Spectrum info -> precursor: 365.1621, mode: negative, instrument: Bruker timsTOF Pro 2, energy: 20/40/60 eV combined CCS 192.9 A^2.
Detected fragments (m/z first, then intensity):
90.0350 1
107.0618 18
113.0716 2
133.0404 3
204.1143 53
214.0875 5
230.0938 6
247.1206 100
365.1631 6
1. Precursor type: [M-H]-
2. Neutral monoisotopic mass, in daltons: 366.1692
3. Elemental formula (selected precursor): C20H21N4O3-
4. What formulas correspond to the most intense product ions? 247.1206 C12H15N4O2-; 230.0938 C12H12N3O2-; 214.0875 C13H12NO2-; 204.1143 C11H14N3O-; 107.0618 C6H7N2-
5. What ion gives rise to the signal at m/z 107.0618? C6H7N2-
6. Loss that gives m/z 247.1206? C8H6O
7. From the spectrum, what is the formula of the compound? C20H22N4O3
8. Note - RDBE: 12
9. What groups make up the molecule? amide; urea; benzene ring; pyrrolidine
10. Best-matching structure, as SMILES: NC(=O)Nc1cccc(NC(=O)C2CCCN2C(=O)Cc2ccccc2)c1
